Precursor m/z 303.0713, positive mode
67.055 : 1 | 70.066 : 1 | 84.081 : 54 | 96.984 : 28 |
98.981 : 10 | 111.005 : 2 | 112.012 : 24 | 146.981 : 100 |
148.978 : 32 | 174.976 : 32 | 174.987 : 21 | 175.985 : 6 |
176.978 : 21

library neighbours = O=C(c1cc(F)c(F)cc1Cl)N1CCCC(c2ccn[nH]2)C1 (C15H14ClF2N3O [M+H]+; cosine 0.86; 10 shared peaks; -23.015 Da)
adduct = [M+H]+
formula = C13H13ClF2N2O2
precursor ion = C13H14ClF2N2O2+
fragments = 176.978 C9HClFN+, 175.985 C7H3ClF2O+, 174.976 C7H2ClF2O+, 146.981 C6H2ClF2+, 112.012 C6H2F2+, 84.081 C5H10N+
smiles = C1CCNC(=O)C(NC(=O)c2cc(F)c(F)cc2Cl)C1
instrument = Bruker timsTOF Pro 2
collision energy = 60 eV
ccs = 161.3
